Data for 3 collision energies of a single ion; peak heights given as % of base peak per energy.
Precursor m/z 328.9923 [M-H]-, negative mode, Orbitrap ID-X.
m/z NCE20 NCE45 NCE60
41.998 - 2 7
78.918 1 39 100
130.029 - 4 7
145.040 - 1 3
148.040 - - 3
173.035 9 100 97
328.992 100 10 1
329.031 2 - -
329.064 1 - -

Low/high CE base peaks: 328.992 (C15H10BrN2O2-) / 78.918 (Br-).
{"fragments": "173.035 C9H5N2O2-; 78.918 Br-", "formula": "C15H11BrN2O2", "smiles": "O=C1Cc2cc(NC(=O)c3ccc(Br)cc3)ccc2N1"}
